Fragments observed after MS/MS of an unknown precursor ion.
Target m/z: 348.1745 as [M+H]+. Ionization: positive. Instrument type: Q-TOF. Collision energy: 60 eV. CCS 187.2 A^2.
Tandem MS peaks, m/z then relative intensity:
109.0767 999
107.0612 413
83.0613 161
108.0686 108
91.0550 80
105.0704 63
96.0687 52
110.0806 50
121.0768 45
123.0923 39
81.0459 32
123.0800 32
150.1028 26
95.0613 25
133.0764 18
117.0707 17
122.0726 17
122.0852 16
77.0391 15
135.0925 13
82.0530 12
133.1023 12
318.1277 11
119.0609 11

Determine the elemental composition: C18H25N3O2S. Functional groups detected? sulfonamide; benzene ring; pyrrolidine; imidazole. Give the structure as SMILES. CCC(C)c1ccc(S(=O)(=O)N2CCC(c3nccn3C)C2)cc1.
